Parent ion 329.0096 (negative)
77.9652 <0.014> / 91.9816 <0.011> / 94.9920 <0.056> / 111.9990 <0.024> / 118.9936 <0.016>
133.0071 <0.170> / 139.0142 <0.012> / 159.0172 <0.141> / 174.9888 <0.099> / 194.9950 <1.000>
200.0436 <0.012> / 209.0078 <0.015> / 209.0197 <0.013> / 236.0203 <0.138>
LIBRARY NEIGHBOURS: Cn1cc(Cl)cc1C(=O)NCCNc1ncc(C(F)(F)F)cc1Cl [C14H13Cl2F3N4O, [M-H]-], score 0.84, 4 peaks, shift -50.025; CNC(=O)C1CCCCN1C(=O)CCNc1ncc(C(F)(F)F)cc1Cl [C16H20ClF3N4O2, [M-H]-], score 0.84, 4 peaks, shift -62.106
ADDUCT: [M-H]-
FORMULA: C9H10ClF3N4O2S
SMILES: NS(=O)(=O)NC1CN(c2ncc(C(F)(F)F)cc2Cl)C1
INSTRUMENT: Bruker timsTOF Pro 2
COLLISION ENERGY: 40 eV
CCS: 159.4
